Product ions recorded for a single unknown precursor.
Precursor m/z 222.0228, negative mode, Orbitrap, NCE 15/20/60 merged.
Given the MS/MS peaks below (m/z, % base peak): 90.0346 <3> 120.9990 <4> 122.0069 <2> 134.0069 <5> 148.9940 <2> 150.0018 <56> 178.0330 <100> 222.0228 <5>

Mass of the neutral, [M-H]- basis: 222.0228 + 1.0073 = 223.0301 Da
Even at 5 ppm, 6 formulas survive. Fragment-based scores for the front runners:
C8H11F2NS2 -0.1 ppm, 5%
C10H9NO3S -1.1 ppm, 100%
C8H3F2N5O -2.2 ppm, 0%
C5H10ClN5OS +2.8 ppm, 0%
C7H7F2NO5 +3.8 ppm, 2%
Note: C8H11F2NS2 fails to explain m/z 178.0330, but C10H9NO3S accounts for it as C9H8NOS-.
Going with C10H9NO3S here - most fragments fit it, -1.1 ppm off, RDBE 7.
What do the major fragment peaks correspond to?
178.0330 C9H8NOS-, loss of carbon dioxide (CO2)
150.0018 C7H4NOS-, loss of C3H4O2
134.0069 C7H4NS-, loss of C3H4O3
120.9990 C6H3NS-, loss of C4H5O3
All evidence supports C10H9NO3S with the connectivity c1c(C(=O)O)sc2nccc(OCC)c12.
